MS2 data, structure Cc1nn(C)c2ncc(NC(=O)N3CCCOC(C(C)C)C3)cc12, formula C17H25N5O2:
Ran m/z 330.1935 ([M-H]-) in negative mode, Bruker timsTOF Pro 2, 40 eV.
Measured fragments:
105.0332/2%
112.1121/100% (C7H14N-)
146.0585/8%
161.0828/3% (C8H9N4-)
172.0379/3%
187.0638/5% (C9H7N4O-)
